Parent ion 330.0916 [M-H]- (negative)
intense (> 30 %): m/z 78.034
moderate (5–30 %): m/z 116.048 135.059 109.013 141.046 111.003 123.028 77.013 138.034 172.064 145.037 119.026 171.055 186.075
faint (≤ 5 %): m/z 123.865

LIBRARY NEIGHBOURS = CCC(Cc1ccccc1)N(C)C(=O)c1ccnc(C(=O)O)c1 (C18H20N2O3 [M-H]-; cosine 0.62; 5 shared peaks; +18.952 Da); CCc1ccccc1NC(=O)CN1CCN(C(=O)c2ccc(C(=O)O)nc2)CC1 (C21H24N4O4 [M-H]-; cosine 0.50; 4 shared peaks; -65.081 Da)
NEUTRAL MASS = 331.0991
FORMULA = C16H17N3O3S
SMILES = c1ccc(C(=O)O)nc1C(=O)N(C)C1CCCc2nc(C)sc21
NAME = 6-[methyl(2-methyl-4,5,6,7-tetrahydro-1,3-benzothiazol-7-yl)carbamoyl]pyridine-2-carboxylic acid
INSTRUMENT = Bruker timsTOF Pro 2
COLLISION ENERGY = 60 eV
CCS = 192.5
